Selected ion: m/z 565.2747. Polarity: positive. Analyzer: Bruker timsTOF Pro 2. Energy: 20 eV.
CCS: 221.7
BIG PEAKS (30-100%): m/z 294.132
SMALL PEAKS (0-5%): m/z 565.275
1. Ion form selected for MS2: [2M+Na]+
2. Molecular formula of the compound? C13H21NO5
3. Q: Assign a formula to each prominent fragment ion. 294.132 C13H21NNaO5+
